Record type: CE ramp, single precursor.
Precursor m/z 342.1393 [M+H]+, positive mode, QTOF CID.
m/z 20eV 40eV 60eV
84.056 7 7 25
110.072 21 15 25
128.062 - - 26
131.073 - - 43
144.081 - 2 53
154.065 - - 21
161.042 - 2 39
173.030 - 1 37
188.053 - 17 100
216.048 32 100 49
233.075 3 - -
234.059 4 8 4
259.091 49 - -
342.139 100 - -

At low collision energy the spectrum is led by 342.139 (C17H20N5OS+); at high energy, 188.053 (C11H10NS+) takes over.
1. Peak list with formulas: 259.091 C14H15N2OS+, 216.048 C12H10NOS+, 188.053 C11H10NS+, 173.030 C10H7NS+, 110.072 C5H8N3+, 84.056 C3H6N3+
2. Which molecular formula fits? C17H19N5OS
3. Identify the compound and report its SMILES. Cc1ccc(-c2nc(C(=O)NC(C)c3nncn3C)cs2)c(C)c1
